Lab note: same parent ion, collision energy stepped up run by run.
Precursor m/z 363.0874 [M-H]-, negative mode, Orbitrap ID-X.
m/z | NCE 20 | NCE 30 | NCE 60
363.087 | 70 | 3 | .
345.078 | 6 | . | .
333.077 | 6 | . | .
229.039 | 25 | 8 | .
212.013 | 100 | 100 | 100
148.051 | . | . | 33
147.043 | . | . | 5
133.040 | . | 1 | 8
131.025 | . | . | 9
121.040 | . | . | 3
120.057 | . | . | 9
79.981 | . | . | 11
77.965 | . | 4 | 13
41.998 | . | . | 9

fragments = 229.039 C7H9N4O3S-; 212.013 C7H6N3O3S-; 148.051 C7H6N3O-; 79.981 H2NO2S-; 77.965 NO2S-
formula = C14H16N6O4S
smiles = C1(c2n[nH]c(CNS(=O)(=O)c3ccc4[nH]c(=O)[nH]c4c3)n2)CCCO1
